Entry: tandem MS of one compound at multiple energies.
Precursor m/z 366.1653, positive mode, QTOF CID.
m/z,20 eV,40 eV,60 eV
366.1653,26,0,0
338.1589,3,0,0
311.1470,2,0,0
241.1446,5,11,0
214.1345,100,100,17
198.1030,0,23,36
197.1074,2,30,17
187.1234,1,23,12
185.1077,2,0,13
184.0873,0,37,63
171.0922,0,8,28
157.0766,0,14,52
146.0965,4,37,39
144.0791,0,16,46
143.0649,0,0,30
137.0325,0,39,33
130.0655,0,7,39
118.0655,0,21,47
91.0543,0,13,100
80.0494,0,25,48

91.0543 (C7H7+) becomes the base peak at high energy, while 214.1345 (C13H16N3+) holds that role at low energy.
ADDUCT: [M+H]+
FRAGMENTS: 214.1345 C13H16N3+; 198.1030 C12H12N3+; 197.1074 C13H13N2+; 187.1234 C12H15N2+; 185.1077 C12H13N2+; 184.0873 C11H10N3+; 171.0922 C11H11N2+; 157.0766 C10H9N2+
FORMULA: C16H18F3N7
SMILES: CCc1c(NCc2nnnn2CC(F)(F)F)cnn1-c1ccccc1C
